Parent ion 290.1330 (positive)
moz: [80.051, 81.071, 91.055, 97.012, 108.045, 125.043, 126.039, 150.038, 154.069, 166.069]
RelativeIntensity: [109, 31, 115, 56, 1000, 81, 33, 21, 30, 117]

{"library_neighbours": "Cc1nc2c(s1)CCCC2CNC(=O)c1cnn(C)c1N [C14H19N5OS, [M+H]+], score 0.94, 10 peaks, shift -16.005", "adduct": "[M+H]+", "formula": "C15H19N3OS", "name": "2-methyl-N-[(2-methyl-4,5,6,7-tetrahydro-1,3-benzothiazol-4-yl)methyl]-1H-pyrrole-3-carboxamide", "smiles": "Cc1nc2c(s1)CCCC2CNC(=O)c1cc[nH]c1C", "instrument": "Bruker timsTOF Pro 2", "collision_energy": "60 eV", "ccs": "167.5"}
